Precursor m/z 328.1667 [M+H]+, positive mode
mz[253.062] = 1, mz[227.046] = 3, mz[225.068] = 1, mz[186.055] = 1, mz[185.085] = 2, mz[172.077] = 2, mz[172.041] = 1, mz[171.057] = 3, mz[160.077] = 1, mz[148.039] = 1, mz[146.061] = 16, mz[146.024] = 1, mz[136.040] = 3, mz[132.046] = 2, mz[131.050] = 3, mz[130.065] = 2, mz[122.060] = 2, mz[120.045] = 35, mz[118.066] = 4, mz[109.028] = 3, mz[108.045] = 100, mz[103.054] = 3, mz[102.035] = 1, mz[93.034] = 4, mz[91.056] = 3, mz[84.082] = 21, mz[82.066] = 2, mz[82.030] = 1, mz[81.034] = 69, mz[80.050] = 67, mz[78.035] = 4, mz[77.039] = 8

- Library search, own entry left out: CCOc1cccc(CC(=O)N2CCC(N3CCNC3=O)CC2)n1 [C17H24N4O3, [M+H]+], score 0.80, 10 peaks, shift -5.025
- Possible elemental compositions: C18H21N3O3 (+3.5 ppm), C14H27ClFNO4 (-5.6 ppm), C12H22N7O2P (+6.6 ppm), C13H19F2N7O (-7.6 ppm); 35 CHNOPSFCl formulas within 10 ppm
- Neutral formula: C18H21N3O3
- Best-matching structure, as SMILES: CN(C)CC1CN(C(=O)c2ocnc2C2CC2)c2ccccc2O1
- Which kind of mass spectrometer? Bruker timsTOF Pro 2
- Which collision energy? 60 eV
- Collision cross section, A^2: 174.6
